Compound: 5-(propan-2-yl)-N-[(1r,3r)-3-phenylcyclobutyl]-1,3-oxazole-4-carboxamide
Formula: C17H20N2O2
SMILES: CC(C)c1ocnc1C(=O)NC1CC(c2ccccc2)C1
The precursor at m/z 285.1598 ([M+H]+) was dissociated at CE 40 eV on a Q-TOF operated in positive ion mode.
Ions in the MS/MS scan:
strong (>30%): 91.055 [C7H7+] 131.086 [C10H11+]
medium (5-30%): 138.055 [C7H8NO2+] 116.062 [C9H8+] 129.070 [C10H9+] 115.055 [C9H7+]
weak (<5%): 103.055 [C8H7+] 128.062 [C10H8+] 82.066 [C5H8N+]
